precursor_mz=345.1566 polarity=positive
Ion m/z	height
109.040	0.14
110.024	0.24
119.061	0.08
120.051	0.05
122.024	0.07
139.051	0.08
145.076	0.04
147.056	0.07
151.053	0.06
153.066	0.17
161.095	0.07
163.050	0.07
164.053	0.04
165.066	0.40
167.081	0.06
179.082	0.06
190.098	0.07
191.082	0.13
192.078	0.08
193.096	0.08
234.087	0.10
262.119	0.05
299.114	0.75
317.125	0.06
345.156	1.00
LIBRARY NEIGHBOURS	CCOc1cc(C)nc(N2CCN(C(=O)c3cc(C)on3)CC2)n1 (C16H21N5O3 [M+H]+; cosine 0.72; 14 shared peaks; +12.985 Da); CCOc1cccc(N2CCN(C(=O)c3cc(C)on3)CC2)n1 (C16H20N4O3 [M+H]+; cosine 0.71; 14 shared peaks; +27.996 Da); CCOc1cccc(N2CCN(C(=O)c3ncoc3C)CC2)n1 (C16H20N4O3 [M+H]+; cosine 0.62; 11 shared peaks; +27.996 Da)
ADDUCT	[M+H]+
CANDIDATE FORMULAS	C17H26ClFN2S (+1.2 ppm), C17H20N4O4 (+2.5 ppm), C12H20F4N4O3 (+6.3 ppm), C16H23F2N2O2P (+8.1 ppm), C14H21F5N2O2 (-8.7 ppm); 60 CHNOPSFCl formulas within 10 ppm
FORMULA	C17H20N4O4
NEUTRAL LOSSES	C2H6O (ethanol) to 299.114
GROUPS	ester, amide, pyridine, piperazine
SMILES	CCOC(=O)c1ccc(N2CCN(C(=O)c3cc(C)on3)CC2)nc1
INSTRUMENT	Bruker timsTOF Pro 2
COLLISION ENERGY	20/40/60 eV combined
CCS	181.5
